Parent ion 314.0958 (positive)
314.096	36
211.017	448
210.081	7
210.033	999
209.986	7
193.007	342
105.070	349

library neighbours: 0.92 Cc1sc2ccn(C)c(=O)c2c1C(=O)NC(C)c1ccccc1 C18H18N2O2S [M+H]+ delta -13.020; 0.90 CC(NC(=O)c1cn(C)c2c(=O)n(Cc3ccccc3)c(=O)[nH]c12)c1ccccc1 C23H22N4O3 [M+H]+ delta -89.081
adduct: [M+H]+
formula: C16H15N3O2S
smiles: Cc1csc2ncc(C(=O)NC(C)c3ccccc3)c(=O)n12
instrument: Orbitrap ID-X
collision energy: 15% (normalized)
